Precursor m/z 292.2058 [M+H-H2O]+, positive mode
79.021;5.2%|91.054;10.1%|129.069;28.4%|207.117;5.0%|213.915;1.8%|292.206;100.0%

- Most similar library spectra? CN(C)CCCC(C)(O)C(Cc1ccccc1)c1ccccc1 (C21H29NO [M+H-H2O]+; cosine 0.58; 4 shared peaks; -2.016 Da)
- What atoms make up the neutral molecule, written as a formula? C21H27NO
- What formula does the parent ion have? C21H26N+
- Observed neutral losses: C5H11N (piperidine) to 207.117
- Compound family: Benzenoids > Benzene and substituted derivatives > Diphenylmethanes
- Present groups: alcohol; tertiary amine; benzene ring; piperidine
- Output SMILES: OC(CCCN1CCCCC1)(c1ccccc1)c1ccccc1
- What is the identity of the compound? Diphenidol
- Which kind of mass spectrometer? Orbitrap ID-X
- CE: NCE 20
